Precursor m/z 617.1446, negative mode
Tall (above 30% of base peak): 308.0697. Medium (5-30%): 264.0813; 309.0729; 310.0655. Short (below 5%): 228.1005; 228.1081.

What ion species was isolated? [2M-H]-. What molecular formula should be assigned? C15H16ClNO4. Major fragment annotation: 308.0697 C15H15ClNO4-. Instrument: Bruker timsTOF Pro 2. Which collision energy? 40 eV. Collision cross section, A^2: 254.2.
